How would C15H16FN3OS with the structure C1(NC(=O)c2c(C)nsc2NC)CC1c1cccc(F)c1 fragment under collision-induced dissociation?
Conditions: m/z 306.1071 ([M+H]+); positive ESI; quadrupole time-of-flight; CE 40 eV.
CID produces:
over 30%: 155.028 [C6H7N2OS+]. 5 to 30%: 74.006,82.029 [C4H4NO+],84.975,86.006,109.045 [C7H6F+],114.001,115.055 [C9H7+],128.017 [C5H6NOS+],135.061 [C9H8F+],152.088 [C9H11FN+],157.025.
